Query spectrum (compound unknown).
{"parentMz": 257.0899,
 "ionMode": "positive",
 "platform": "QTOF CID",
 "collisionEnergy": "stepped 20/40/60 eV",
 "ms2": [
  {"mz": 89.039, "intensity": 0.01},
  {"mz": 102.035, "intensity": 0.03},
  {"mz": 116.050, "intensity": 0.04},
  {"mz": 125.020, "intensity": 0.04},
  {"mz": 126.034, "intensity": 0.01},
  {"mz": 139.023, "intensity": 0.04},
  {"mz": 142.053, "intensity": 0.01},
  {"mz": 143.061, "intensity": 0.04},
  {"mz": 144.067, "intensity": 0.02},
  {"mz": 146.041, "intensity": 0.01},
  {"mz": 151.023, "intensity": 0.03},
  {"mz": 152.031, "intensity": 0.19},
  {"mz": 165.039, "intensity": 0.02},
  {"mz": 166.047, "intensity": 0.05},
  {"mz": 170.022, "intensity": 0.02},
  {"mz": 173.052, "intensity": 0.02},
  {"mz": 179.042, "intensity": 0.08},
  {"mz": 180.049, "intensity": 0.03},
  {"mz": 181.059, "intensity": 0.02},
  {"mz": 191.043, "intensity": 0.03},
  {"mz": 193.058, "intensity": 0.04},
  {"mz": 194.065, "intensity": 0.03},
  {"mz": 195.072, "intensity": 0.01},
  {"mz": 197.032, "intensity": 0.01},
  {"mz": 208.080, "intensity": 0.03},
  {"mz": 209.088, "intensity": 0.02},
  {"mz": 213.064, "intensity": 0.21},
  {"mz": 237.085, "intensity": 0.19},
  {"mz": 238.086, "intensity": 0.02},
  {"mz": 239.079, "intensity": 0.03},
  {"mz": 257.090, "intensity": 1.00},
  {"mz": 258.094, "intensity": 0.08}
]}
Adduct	[M+H]+
Neutral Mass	256.0823
Precursor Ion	C12H12F3N2O+
Fragments	239.079 C12H10F3N2+; 237.085 C12H11F2N2O+; 213.064 C10H8F3N2+; 208.080 C11H10F2N2+; 194.065 C10H8F2N2+; 139.023 C7H3F2N+
Neutral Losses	H2O (water) to 239.079; FH (hydrogen fluoride) to 237.085
Formula	C12H11F3N2O
Rdbe	7
Groups	aniline nitrogen, nitrile, benzene ring, morpholine, trifluoromethyl
Smiles	N#Cc1ccc(N2CCOCC2)cc1C(F)(F)F
